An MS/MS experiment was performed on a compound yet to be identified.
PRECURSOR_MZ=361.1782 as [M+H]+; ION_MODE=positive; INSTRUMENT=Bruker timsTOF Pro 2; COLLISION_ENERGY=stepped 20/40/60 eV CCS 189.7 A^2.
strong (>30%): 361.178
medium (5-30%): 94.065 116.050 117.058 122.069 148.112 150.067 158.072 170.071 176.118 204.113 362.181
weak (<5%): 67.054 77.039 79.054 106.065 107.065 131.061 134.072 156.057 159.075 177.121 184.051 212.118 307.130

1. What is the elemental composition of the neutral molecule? C20H20N6O
2. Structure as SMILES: c1cc(-c2noc(C3CCc4nnn(C5CCC5)c4C3)n2)c2cc[nH]c2c1
